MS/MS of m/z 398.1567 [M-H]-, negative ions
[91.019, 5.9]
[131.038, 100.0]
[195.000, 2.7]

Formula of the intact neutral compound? C18H26FN3O4S
Which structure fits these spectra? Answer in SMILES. CC(=O)Nc1cc(S(=O)(=O)N2CCCCC2C2CC(N)CCO2)ccc1F
MS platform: Bruker timsTOF Pro 2
Collision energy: 60 eV
Collision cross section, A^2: 187.4
